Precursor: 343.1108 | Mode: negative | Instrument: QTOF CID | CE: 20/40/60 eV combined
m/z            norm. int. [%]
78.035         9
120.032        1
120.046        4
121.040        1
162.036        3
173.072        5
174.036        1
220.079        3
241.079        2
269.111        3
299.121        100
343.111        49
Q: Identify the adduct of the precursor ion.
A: [M-H]-
Q: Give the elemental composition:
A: C18H17FN2O4
Q: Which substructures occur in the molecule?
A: carboxylic acid, amide, benzene ring, pyridine, aryl fluoride
Q: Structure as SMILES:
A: O=C(NC1(c2cccc(F)c2)CCOCC1)c1ccnc(C(=O)O)c1
